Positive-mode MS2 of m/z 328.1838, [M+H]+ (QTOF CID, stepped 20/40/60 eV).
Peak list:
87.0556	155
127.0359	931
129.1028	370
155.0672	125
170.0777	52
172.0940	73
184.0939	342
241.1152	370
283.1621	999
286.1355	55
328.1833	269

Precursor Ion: C16H24F2N3O2+
Fragments: 283.1621 C15H21F2N2O+; 129.1028 C6H13N2O+; 127.0359 C7H5F2+
Formula: C16H23F2N3O2
Groups: amide, tertiary amine, benzene ring, aryl fluoride
Smiles: CC(Cc1c(F)cccc1F)NC(=O)CN(CC(N)=O)C(C)C
